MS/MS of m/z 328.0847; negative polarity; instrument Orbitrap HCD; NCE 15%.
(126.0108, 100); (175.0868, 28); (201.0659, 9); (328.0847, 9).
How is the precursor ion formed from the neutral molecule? [M-H]-
Formulas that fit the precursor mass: C8H17F5N3O3P (-2.4 ppm), C17H16ClN3O2 (-3.4 ppm), C10H15N7O4S (+4.1 ppm); 33 CHNOPSFCl formulas within 5 ppm
What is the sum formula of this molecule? C17H16ClN3O2
Proposed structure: O=C(Nc1ccc(Cl)cc1)Nc1ccc(N2CCCC2=O)cc1
